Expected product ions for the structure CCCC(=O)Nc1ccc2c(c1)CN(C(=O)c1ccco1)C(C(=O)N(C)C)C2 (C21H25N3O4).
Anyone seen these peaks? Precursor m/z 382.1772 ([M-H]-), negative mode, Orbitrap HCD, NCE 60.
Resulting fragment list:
41.998   31 (CNO-), 67.018   11 (C4H3O-), 118.065   36 (C8H8N-), 156.020   35, 188.107   100 (C12H14NO-), 201.102   17 (C12H13N2O-), 213.103   13 (C13H13N2O-), 215.117   24 (C13H15N2O-)
